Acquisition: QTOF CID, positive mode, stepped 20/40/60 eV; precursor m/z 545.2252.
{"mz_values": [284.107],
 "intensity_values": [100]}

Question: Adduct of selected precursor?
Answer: [2M+Na]+
Question: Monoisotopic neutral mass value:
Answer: 261.1176
Question: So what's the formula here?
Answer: C12H17F2NO3
